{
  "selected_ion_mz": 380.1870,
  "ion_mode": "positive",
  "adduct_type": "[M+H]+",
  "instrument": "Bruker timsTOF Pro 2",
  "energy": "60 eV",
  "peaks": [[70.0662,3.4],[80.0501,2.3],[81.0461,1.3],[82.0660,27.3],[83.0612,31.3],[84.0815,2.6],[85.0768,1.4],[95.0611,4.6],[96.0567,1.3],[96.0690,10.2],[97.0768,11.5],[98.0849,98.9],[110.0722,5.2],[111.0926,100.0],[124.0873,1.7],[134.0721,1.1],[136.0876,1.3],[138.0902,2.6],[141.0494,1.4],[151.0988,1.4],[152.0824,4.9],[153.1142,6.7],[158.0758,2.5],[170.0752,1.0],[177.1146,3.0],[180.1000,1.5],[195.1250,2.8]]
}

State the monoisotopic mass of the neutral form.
379.1790
Formula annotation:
C16H25N7O2S
Elucidated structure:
Cc1nc(CN2CCN(CC(=O)Nc3nnc(CC(C)C)s3)CC2)no1
